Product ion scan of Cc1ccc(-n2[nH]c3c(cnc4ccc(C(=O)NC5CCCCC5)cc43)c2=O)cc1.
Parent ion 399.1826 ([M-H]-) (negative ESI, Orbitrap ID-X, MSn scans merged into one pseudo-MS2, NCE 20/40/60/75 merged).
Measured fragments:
41.998	63	CNO-
103.043	21
104.051	212
139.030	34
140.038	22
141.046	35
152.038	33
245.084	23
272.083	35	C17H10N3O-
273.091	161
274.099	494	C17H12N3O-
276.078	153	C16H10N3O2-
299.094	400	C18H11N4O-
305.081	45
317.104	676	C18H13N4O2-
399.183	999	C24H23N4O2-
